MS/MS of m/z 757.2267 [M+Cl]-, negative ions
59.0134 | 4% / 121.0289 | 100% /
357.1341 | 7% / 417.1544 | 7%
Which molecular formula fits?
C38H42O14
Anything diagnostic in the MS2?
59.0134 = acetate or sugar cross-ring ion
What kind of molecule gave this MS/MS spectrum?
Carboxylic acids and derivatives
Report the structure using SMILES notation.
C1(O)C(=O)C(C)(C)C2OC2C(C)C(=O)C2(OC(C)=O)C(C(OC(=O)c3ccccc3)C(=C)C1OC(=O)c1ccccc1)C(OC(C)=O)C(C)(O)C2O
Annotated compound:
Kansuinine B
MS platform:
Orbitrap ID-X
Collision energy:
NCE 15
